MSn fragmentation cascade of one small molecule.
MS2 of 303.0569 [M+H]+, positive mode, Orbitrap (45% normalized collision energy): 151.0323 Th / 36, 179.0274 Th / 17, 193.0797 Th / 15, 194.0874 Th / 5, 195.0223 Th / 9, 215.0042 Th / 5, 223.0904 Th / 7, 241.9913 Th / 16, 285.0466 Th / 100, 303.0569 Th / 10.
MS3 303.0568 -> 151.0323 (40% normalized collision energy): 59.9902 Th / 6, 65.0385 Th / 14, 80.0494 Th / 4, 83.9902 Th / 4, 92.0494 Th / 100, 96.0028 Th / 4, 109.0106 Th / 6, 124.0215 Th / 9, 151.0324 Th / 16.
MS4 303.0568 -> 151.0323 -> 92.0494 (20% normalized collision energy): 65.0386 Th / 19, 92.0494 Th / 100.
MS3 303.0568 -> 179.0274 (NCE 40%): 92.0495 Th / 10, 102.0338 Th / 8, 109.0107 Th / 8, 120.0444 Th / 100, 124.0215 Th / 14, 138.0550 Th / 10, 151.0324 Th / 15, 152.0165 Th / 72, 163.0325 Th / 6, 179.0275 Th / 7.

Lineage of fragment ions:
C11H16N2O4PS+ -(C4H9O4P)-> C7H7N2S+ -(CHNS)-> C6H6N+
C11H16N2O4PS+ -(C3H9O3P)-> C8H7N2OS+
Which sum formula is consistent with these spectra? C11H15N2O4PS
Structural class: Organoheterocyclic compounds > Azoles > Thiazoles
Tentative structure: CC(C)Cc1sc(N)nc1-c1ccc(P(=O)(O)O)o1
